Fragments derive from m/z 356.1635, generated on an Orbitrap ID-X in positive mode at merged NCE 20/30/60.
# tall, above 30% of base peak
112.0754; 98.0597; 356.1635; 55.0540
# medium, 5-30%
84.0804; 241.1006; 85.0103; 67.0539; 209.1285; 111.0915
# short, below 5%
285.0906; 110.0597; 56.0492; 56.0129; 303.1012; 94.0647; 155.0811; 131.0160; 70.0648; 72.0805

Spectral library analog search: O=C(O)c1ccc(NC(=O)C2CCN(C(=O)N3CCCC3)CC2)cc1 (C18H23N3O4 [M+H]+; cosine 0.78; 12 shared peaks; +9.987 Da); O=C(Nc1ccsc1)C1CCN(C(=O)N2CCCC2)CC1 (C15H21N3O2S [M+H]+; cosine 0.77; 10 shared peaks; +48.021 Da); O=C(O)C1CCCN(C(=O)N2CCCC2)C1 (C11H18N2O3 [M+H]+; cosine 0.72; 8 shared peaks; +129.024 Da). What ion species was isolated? [M+H]+. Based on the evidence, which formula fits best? C16H25N3O4S. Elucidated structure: O=C(O)C1CC(NC(=O)C2CCN(C(=O)N3CCCC3)CC2)CS1.
